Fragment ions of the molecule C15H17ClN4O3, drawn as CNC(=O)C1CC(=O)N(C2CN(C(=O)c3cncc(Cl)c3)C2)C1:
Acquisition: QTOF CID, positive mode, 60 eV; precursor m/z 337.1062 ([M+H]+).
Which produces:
large (>30%): [111.9951]
medium (5-30%): [139.9906, 126.0552, 114.0554, 94.0656, 76.0185]
